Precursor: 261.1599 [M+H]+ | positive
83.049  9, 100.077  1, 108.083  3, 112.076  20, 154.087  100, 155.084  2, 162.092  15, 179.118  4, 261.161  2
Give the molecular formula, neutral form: C15H20N2O2
What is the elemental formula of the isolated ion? C15H21N2O2+
Name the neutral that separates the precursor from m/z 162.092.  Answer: C5H9NO
Detected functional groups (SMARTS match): amide; benzene ring
Assigned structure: CN(C(=O)CCNC(=O)C1CCC1)c1ccccc1
Instrument: Bruker timsTOF Pro 2
Which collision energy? 20 eV
CCS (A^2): 164.2
